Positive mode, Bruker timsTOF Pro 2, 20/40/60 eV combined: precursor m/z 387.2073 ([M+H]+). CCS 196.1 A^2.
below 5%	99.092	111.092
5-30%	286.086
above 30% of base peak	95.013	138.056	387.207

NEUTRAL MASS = 386.1988
CANDIDATE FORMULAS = C17H28ClFN6O (+0.8 ppm), C17H30N4O4S (+3.2 ppm), C15H32F2N4OS2 (+3.8 ppm), C14H32Cl2N6O2 (+9.4 ppm); 76 CHNOPSFCl formulas within 10 ppm
FORMULA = C17H30N4O4S
PRECURSOR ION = C17H31N4O4S+
FRAGMENTS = 286.086 C11H16N3O4S+; 138.056 C7H8NO2+; 99.092 C5H11N2+; 95.013 C5H3O2+
NAME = N-{2-[4-(dipropylsulfamoyl)piperazin-1-yl]ethyl}furan-2-carboxamide
SMILES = CCCN(CCC)S(=O)(=O)N1CCN(CCNC(=O)c2ccco2)CC1
